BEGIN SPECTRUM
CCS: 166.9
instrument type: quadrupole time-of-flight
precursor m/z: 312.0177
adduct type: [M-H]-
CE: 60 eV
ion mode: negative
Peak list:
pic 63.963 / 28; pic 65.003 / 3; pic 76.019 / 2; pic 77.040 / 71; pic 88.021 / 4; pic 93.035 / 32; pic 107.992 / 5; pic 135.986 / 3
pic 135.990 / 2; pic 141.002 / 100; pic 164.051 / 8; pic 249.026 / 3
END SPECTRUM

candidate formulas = C6H14Cl2FN3O6 (+1.9 ppm), C13H12FNO3S2 (+2.3 ppm), C8H8ClN9OS (-3.6 ppm); 71 CHNOPSFCl formulas within 10 ppm
formula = C13H12FNO3S2
smiles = S(C)(=O)c1ccc(NS(=O)(=O)c2ccccc2)cc1F
